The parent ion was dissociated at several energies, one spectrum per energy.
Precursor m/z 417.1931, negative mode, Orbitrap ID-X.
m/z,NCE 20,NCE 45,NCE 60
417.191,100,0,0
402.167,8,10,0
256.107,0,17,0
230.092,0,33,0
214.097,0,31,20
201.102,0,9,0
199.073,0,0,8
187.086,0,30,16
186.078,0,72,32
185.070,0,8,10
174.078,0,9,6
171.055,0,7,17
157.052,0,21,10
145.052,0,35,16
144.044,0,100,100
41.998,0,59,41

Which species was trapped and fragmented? [M-H]-. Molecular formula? C24H26N4O3. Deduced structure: COc1ccc(-c2n[nH]c(C)c2CC(=O)NCCc2c[nH]c3ccc(OC)cc23)cc1.
